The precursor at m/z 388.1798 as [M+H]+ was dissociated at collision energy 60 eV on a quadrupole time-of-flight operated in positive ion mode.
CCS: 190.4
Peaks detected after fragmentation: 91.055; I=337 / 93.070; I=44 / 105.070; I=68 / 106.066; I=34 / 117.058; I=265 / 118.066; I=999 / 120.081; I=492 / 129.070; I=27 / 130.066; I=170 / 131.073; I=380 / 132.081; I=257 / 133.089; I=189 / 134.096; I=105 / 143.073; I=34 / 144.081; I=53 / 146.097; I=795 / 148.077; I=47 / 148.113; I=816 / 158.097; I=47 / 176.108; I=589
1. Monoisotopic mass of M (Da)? 387.1714
2. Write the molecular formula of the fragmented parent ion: C21H27ClN3O2+
3. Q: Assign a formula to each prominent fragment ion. 176.108 C11H14NO+; 148.113 C10H14N+; 146.097 C10H12N+; 120.081 C8H10N+; 118.066 C8H8N+
4. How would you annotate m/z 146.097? C10H12N+
5. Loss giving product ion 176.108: C10H13ClN2O
6. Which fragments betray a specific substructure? 91.055 = benzyl/tropylium
7. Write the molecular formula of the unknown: C21H26ClN3O2
8. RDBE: 10
9. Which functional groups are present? amide; tertiary amine; aniline nitrogen; benzene ring; morpholine; aryl chloride
10. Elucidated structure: CN(CCC(=O)Nc1cccc(Cl)c1)Cc1ccccc1N1CCOCC1
11. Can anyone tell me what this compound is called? N-(3-chlorophenyl)-3-[methyl({[2-(morpholin-4-yl)phenyl]methyl})amino]propanamide
